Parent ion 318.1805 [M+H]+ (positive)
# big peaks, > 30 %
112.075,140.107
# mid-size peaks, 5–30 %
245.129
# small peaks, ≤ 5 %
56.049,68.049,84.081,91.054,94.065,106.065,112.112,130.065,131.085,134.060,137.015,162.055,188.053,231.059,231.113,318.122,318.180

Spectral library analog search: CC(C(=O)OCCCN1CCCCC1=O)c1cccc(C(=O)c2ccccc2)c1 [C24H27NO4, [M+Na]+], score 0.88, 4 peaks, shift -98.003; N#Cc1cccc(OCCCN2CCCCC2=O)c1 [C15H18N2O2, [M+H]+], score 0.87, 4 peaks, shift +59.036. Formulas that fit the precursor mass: C11H24N7O2P (+1.0 ppm), C12H23F4N3O2 (+1.8 ppm), C17H23N3O3 (-2.3 ppm); 12 CHNOPSFCl formulas within 5 ppm. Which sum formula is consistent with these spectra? C17H23N3O3. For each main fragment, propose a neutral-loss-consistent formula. 245.129 C14H17N2O2+; 140.107 C8H14NO+; 112.075 C6H10NO+; 94.065 C6H8N+; 84.081 C5H10N+. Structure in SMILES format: CNC(=O)c1cccc(NC(=O)C2(N3CCOCC3)CCC2)c1. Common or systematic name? N-methyl-3-[1-(morpholin-4-yl)cyclobutaneamido]benzamide. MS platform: Orbitrap ID-X. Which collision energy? merged NCE 20/30/60.
